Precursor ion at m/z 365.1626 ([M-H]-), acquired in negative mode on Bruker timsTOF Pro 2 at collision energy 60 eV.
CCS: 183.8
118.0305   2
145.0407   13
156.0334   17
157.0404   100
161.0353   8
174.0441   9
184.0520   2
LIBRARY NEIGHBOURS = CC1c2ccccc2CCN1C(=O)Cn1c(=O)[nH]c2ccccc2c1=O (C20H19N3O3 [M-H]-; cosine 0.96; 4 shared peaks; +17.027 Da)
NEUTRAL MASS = 366.1692
FORMULA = C20H22N4O3
SMILES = NCCCN(Cc1ccccc1)C(=O)Cn1c(=O)[nH]c2ccccc2c1=O
